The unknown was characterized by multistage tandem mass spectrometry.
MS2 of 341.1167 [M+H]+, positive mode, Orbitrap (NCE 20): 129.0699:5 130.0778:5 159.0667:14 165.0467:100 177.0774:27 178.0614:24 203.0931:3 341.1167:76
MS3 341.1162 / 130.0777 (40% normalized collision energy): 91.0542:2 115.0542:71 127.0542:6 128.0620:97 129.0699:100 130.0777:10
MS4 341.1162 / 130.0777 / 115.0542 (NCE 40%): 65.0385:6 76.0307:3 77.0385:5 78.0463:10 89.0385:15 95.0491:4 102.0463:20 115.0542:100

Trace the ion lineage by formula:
C18H18ClN4O+, minus C8H8ClN4O gives C10H10+, minus CH3 gives C9H7+
FORMULA: C18H17ClN4O
SMILES: Cc1nc2nccc(C(=O)NC3CC(c4ccc(Cl)cc4)C3)c2[nH]1
